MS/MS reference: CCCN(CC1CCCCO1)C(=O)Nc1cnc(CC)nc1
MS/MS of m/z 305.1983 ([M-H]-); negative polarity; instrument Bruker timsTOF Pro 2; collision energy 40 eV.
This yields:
m/e,RelativeIntensity,ion
107.0504,8,C7H7O-
122.0721,100,C6H8N3-
133.0282,14,
148.0508,30,C7H6N3O-
148.0554,12,
154.1236,51,C9H16NO-
156.1377,20,C9H18NO-
Collision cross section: 183.5
